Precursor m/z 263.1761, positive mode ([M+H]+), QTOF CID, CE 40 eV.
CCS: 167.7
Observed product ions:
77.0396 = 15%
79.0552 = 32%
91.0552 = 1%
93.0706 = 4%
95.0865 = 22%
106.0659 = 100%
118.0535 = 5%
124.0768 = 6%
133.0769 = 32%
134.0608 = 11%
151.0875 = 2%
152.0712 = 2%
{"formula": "C15H22N2O2", "smiles": "CCc1cccc(C(=O)NC(CO)C2CCCC2)n1"}
